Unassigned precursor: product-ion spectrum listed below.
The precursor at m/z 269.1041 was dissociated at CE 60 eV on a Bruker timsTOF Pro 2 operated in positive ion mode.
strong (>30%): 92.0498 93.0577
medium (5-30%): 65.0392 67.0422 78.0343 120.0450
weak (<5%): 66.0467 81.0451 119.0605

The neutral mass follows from [M+H]+ as 269.1041 - 1.0073 = 268.0968 Da.
Accurate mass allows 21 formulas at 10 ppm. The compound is C14H12N4O2 (+3.0 ppm, 11 rings plus double bonds).
Breaking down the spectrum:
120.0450 C7H6NO+, loss of C7H7N3O
119.0605 C7H7N2+, loss of C7H6N2O2
93.0577 C6H7N+, loss of C8H6N3O2
92.0498 C6H6N+, loss of C8H7N3O2
78.0343 C5H4N+, loss of C9H9N3O2
Substructure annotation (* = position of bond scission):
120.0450 *C(=O)Cc1cccnc1
93.0577 *Cc1cccnc1
92.0498 *Cc1cccnc1
78.0343 *c1cccnc1
We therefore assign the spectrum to Cc1noc2ncc(NC(=O)Cc3cccnc3)cc12, a compound of formula C14H12N4O2.
